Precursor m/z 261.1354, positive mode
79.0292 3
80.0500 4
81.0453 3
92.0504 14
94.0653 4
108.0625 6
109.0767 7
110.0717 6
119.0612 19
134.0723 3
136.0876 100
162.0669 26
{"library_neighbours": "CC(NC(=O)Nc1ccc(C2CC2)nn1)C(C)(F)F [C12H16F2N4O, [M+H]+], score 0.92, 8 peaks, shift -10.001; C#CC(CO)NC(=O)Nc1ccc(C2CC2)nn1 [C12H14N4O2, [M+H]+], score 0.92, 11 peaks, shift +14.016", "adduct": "[M+H]+", "neutral_mass": "260.1273", "candidate_formulas": "C8H19F3N4S (-0.5 ppm), C10H17FN4O3 (-1.3 ppm), C13H16N4O2 (+3.1 ppm), C12H21ClN2O2 (-4.0 ppm); 12 CHNOPSFCl formulas within 10 ppm", "formula": "C13H16N4O2", "fragments": "162.0669 C8H8N3O+; 136.0876 C7H10N3+; 119.0612 C7H7N2+; 109.0767 C6H9N2+; 92.0504 C6H6N+", "smiles": "C#CCC(CO)NC(=O)Nc1ccc(C2CC2)nn1", "name": "1-(6-cyclopropylpyridazin-3-yl)-3-(1-hydroxypent-4-yn-2-yl)urea", "instrument": "Bruker timsTOF Pro 2", "collision_energy": "40 eV", "ccs": "162.9"}
